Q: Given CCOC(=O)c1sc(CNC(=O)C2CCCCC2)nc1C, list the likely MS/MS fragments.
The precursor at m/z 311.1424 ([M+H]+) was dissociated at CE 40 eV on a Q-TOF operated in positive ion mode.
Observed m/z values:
strong (>30%): 83.086 156.012 184.043
weak (<5%): 112.022 128.017 186.039
Collision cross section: 177.9
